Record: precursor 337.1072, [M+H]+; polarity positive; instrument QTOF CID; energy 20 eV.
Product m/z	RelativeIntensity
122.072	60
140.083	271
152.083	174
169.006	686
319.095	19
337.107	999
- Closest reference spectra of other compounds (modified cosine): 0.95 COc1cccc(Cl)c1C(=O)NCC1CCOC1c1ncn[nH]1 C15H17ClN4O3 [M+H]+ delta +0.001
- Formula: C15H17ClN4O3
- Which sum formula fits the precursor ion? C15H18ClN4O3+
- Best-matching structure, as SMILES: COc1ccc(C(=O)NCC2CCOC2c2ncn[nH]2)cc1Cl
